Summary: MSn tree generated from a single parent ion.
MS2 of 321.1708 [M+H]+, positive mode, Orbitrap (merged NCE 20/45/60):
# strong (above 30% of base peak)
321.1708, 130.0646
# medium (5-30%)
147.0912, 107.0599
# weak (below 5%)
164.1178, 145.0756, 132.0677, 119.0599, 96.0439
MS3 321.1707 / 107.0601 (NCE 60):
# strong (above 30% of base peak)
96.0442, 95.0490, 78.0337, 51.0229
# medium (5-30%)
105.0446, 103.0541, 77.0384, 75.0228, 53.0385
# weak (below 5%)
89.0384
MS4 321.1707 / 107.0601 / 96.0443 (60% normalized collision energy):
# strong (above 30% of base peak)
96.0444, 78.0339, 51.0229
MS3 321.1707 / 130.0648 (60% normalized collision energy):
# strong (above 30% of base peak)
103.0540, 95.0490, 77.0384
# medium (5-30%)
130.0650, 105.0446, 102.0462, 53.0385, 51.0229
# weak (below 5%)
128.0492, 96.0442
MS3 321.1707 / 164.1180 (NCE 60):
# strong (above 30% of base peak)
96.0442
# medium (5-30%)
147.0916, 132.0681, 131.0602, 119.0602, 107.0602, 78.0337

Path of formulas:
C19H21N4O+, minus C13H14N2O gives C6H7N2+
C19H21N4O+, minus C10H13N3O gives C9H8N+
C19H21N4O+, minus C10H7NO gives C9H14N3+
1. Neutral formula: C19H20N4O
2. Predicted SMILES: O=C(Cn1ccc2ccccc21)NC1CCN(c2ccccn2)C1
